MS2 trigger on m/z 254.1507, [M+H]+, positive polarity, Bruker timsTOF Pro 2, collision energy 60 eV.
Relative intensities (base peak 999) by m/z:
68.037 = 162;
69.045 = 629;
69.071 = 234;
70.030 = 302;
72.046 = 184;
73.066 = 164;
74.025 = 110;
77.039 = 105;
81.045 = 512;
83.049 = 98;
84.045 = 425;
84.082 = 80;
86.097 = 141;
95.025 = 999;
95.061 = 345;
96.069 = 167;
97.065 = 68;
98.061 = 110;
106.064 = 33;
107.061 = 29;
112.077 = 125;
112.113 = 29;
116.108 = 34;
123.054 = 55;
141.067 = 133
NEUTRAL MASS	253.1426
PRECURSOR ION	C12H20N3O3+
FRAGMENTS	96.069 C5H8N2+, 95.061 C5H7N2+, 84.045 C4H6NO+, 81.045 C4H5N2+, 72.046 C3H6NO+, 70.030 C3H4NO+, 69.071 C5H9+, 69.045 C3H5N2+
DIAGNOSTIC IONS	86.097 = leucine/isoleucine immonium
FORMULA	C12H19N3O3
RDBE	5
GROUPS	carboxylic acid, amide, imidazole
SMILES	CCC(C)C(NC(=O)CCn1ccnc1)C(=O)O
NAME	(2S,3S)-2-[3-(1H-imidazol-1-yl)propanamido]-3-methylpentanoic acid
